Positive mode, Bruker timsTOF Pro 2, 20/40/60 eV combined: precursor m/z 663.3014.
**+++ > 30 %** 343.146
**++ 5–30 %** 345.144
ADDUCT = [2M+Na]+
FORMULA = C17H24N2O2S
PRECURSOR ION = C34H48N4NaO4S2+
RDBE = 7
